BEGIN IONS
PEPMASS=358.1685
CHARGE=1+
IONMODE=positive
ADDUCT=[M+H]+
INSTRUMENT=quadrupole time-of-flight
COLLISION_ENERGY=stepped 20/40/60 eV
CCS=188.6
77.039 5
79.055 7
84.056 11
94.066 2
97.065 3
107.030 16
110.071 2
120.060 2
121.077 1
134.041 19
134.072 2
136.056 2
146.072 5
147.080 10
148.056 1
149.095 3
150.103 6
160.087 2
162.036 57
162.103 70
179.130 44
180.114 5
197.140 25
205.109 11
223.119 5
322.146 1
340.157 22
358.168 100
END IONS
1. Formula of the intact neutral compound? C18H20FN5O2
2. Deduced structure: Cn1cnnc1C1CC(O)C(CNC(=O)c2cc3cc(F)ccc3[nH]2)C1
